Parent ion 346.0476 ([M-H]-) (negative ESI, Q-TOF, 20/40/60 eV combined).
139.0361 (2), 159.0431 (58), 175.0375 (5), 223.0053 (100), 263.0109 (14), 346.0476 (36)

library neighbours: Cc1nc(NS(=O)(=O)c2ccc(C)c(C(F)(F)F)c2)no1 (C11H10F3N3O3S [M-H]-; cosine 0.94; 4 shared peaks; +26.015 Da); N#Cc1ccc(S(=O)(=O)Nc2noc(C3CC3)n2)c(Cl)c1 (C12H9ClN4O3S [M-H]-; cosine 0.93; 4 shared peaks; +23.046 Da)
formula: C13H12F3N3O3S
precursor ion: C13H11F3N3O3S-
fragments: 223.0053 C8H6F3O2S-, 159.0431 C8H6F3-
smiles: O=S(=O)(Nc1noc(C2CC2)n1)c1ccc(CC(F)(F)F)cc1
name: N-(5-cyclopropyl-1,2,4-oxadiazol-3-yl)-4-(2,2,2-trifluoroethyl)benzene-1-sulfonamide
